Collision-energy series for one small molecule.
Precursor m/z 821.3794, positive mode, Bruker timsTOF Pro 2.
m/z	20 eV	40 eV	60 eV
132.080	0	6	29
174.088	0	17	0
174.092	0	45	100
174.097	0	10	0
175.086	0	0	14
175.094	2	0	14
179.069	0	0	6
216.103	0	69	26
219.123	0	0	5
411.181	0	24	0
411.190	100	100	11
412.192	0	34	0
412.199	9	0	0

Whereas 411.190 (C23H27N2O5+) is the most intense fragment under gentle conditions, 174.092 (C11H12NO+) prevails under harsh ones.
- What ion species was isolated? [2M+H]+
- Annotate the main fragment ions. 411.190 C23H27N2O5+, 216.103 C13H14NO2+, 175.086 C10H11N2O+, 174.092 C11H12NO+, 132.080 C9H10N+
- Predicted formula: C23H26N2O5
- Which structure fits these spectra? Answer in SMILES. c1cccc2c1C(CC(=O)NCCc1ccc(OCC(=O)O)cc1)N(C(C)=O)CC2
